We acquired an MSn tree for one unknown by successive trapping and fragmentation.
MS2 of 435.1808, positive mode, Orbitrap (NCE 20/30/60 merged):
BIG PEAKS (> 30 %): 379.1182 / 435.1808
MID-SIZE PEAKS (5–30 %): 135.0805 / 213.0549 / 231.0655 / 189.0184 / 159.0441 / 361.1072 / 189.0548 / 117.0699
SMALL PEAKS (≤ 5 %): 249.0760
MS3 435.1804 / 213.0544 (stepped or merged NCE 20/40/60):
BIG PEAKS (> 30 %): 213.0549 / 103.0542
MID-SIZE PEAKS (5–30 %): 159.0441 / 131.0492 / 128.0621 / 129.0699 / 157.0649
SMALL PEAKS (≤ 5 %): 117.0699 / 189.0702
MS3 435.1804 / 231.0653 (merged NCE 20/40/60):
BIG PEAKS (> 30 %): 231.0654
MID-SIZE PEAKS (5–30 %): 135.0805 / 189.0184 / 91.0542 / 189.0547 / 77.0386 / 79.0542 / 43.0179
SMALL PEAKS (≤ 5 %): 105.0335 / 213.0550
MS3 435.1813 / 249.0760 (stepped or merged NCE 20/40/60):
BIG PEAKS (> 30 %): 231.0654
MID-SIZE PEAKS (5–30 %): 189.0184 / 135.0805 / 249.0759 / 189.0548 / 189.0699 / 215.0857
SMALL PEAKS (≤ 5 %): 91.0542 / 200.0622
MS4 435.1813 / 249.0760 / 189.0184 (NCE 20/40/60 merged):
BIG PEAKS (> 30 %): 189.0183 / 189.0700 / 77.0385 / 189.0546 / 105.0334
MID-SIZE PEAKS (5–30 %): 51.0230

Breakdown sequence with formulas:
C26H27O6+, minus C13H18O3 gives C13H9O3+
1. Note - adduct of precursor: [M+H]+
2. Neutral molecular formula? C26H26O6
3. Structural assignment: COc1cc(O)ccc1-c1coc2c(CC=C(C)C)c3c(c(O)c2c1=O)C=CC(C)(C)O3
